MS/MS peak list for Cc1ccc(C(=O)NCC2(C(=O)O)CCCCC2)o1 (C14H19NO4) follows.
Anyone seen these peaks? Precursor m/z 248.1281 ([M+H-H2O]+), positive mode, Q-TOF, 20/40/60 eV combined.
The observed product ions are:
67.0543 <3>;
93.0701 <2>;
95.0856 <16>;
109.0286 <100>;
126.0552 <24>;
138.0552 <12>;
220.1335 <44>;
248.1286 <6>
